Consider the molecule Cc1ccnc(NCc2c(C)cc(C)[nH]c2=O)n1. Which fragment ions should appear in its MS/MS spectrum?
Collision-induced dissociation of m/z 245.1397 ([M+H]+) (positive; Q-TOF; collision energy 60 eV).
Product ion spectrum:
65.040 0.03
67.042 0.03
77.039 0.09
79.055 0.10
80.050 0.12 [C5H6N+]
81.070 0.05
91.055 0.09
92.050 0.23 [C6H6N+]
93.058 1.00 [C6H7N+]
106.066 0.13 [C7H8N+]
107.073 0.25 [C7H9N+]
108.081 0.51 [C7H10N+]
110.072 0.03 [C5H8N3+]
136.076 0.20 [C8H10NO+]
Collision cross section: 153.9
